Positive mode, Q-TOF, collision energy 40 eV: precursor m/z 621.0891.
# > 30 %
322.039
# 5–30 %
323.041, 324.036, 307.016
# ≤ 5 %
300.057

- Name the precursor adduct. [2M+Na]+
- Anyone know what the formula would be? C12H14ClN3O2S
